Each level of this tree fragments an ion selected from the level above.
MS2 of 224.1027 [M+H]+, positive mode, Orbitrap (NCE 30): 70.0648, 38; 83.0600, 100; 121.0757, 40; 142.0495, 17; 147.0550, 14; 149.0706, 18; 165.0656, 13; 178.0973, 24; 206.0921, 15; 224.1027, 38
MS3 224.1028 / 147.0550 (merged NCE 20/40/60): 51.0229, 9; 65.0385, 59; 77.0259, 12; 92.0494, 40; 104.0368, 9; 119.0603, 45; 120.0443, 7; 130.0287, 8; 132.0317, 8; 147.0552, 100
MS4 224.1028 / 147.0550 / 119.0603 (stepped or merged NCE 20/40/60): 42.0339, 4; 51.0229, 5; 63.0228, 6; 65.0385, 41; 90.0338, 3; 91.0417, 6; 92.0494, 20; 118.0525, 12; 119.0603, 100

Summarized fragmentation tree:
C10H14N3O3+, minus C2H7NO2 gives C8H7N2O+, minus CO gives C7H7N2+
Which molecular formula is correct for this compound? C10H13N3O3. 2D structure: CN1C(=O)CC(C(=O)O)C1c1ccnn1C.
